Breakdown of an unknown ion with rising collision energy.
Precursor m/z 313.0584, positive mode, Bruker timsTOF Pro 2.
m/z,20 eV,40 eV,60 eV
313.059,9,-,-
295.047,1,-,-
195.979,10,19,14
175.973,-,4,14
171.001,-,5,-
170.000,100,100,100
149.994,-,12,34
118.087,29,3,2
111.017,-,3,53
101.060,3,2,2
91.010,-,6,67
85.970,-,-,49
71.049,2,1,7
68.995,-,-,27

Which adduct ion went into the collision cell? [M+H]+
Formula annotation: C9H11F3N4O3S
Putative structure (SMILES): N(C(=O)Nc1nnc(C(F)(F)F)s1)C1(CO)CCOC1
